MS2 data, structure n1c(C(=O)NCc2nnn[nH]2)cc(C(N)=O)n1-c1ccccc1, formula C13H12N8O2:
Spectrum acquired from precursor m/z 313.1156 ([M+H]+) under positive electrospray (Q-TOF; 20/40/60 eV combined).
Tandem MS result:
peaks <- data.frame(mz = c(77.0398, 89.0396, 116.0507, 142.0537, 143.0610, 171.0565, 213.0783, 214.0626, 232.0728, 243.0890),
  intensity = c(0.03, 0.03, 0.13, 0.07, 0.05, 0.15, 0.04, 1.00, 0.03, 0.02),
  label = c("C6H5+", NA, NA, "C9H6N2+", "C9H7N2+", "C10H7N2O+", "C11H9N4O+", "C11H8N3O2+", NA, "C12H11N4O2+"))
